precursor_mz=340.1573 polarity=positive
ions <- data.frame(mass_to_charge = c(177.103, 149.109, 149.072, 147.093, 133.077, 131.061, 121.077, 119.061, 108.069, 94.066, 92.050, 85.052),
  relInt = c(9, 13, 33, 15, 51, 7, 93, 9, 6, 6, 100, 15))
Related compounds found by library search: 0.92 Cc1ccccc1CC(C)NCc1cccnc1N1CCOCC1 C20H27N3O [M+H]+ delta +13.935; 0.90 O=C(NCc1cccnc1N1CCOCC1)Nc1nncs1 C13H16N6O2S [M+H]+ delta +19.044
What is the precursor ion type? [M+H]+
Which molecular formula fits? C18H18FN5O
Identify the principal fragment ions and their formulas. 177.103 C10H13N2O+; 149.072 C8H9N2O+; 92.050 C6H6N+
Ring/double-bond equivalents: 12
Suggested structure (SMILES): c1ccnc(N2CCOCC2)c1CNc1ncnc2c(F)cccc12
Instrument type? Bruker timsTOF Pro 2
Energy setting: 60 eV
Collision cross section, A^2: 176.2
